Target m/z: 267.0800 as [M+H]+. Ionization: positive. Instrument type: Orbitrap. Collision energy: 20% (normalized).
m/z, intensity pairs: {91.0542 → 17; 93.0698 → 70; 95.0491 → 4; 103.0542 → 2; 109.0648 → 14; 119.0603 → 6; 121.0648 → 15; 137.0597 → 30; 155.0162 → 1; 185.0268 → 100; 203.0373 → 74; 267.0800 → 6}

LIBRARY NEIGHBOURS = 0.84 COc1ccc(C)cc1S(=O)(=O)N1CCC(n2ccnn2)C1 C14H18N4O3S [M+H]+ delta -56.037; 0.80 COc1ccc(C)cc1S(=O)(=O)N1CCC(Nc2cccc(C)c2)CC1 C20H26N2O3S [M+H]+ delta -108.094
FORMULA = C12H14N2O3S
FRAGMENTS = 185.0268 C8H9O3S+; 121.0648 C8H9O+; 109.0648 C7H9O+; 93.0698 C7H9+; 91.0542 C7H7+
SMILES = O=S(=O)(c1cc(C)ccc1OC)n1ccc(C)n1
